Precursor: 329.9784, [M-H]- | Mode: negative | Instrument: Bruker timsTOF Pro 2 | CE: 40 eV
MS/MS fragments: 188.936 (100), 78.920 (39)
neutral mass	330.9855
precursor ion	C12H10BrFNO4-
diagnostic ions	78.920 = bromide
formula	C12H11BrFNO4
smiles	O=C(COc1ccc(Br)cc1F)NC1(C(=O)O)CC1
